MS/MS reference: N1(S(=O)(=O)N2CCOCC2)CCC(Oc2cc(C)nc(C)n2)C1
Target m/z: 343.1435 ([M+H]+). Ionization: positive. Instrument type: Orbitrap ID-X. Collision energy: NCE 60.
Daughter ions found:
42.034:7, 56.049:32, 68.049:6, 70.065:9, 72.080:10, 84.044:85, 86.060:16, 118.032:7, 125.071:100, 134.027:13
